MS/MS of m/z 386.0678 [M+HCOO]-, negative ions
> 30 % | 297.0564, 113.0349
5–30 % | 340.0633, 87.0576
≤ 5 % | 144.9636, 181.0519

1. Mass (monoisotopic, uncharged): 341.0698
2. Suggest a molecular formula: C15H17Cl2N3O2
3. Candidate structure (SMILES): C1(c2ccc(Cl)c(Cl)c2)=CCN(C(=O)C(C)NC(N)=O)CC1
4. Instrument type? Bruker timsTOF Pro 2
5. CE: 20/40/60 eV combined
6. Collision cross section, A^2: 187.7
